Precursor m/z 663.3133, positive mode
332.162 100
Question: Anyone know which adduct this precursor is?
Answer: [2M+H]+
Question: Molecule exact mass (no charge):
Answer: 331.1532
Question: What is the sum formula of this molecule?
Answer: C17H21N3O4
Question: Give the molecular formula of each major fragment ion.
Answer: 332.162 C17H22N3O4+
Question: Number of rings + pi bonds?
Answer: 9
Question: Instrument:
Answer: Bruker timsTOF Pro 2
Question: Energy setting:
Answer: 20 eV
Question: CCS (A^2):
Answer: 251.3
